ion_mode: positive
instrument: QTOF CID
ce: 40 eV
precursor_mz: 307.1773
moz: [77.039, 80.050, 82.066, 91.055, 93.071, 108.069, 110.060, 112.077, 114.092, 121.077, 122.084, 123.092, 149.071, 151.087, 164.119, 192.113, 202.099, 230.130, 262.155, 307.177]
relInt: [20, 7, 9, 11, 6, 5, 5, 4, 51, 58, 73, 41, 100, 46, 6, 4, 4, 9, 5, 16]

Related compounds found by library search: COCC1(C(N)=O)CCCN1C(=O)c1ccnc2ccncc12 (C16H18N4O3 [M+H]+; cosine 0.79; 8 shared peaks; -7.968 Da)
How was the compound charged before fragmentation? [M+H]+
Candidate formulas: C12H23FN4O4 (-1.0 ppm), C15H22N4O3 (+2.7 ppm), C9H23N8O2P (+6.1 ppm); 16 CHNOPSFCl formulas within 10 ppm
Composition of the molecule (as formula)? C15H22N4O3
Which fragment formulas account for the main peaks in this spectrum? 151.087 C8H11N2O+; 149.071 C8H9N2O+; 122.084 C7H10N2+; 121.077 C7H9N2+; 114.092 C6H12NO+
Structure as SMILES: CCc1nnc(C)cc1C(=O)N1CCCC1(COC)C(N)=O
Name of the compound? 1-(3-ethyl-6-methylpyridazine-4-carbonyl)-2-(methoxymethyl)pyrrolidine-2-carboxamide
